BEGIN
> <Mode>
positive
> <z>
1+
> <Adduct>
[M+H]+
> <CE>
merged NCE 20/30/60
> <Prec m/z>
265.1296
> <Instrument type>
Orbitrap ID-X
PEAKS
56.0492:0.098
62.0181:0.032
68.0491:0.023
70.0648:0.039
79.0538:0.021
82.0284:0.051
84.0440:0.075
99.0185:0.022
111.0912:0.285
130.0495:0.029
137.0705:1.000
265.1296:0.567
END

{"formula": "C12H16N4O3", "fragments": "137.0705 C7H9N2O+, 111.0912 C6H11N2+, 84.0440 C4H6NO+, 82.0284 C4H4NO+, 70.0648 C4H8N+, 56.0492 C3H6N+", "rdbe": "7", "groups": "amide; imide; pyrazole", "smiles": "Cc1nn(C)c(C)c1C(=O)NC1CCC(=O)NC1=O"}
